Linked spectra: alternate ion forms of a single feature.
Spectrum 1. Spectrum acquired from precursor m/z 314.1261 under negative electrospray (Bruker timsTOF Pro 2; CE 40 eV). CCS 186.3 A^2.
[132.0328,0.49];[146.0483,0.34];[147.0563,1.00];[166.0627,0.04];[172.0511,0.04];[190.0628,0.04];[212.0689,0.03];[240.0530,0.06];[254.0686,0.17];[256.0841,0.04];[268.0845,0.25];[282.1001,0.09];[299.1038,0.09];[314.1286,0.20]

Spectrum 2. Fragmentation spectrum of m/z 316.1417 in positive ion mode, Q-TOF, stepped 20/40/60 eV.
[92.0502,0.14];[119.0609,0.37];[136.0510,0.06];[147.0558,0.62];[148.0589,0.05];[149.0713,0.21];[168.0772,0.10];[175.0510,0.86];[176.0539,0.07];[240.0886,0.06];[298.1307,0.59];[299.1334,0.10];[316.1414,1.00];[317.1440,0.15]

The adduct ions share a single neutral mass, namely 315.1334 from 314.1261 as [M-H]-; 315.1344 from 316.1417 as [M+H]+.
{"formula": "C15H17N5O3", "fragments": "from the [M-H]- precursor, 299.1038 C14H13N5O3-; 282.1001 C14H12N5O2-; 268.0845 C13H10N5O2-; 254.0686 C12H8N5O2-; 147.0563 C8H7N2O-", "smiles": "COCCn1ccc(NC(=O)c2ccc3c(c2)[nH]c(=O)n3C)n1"}
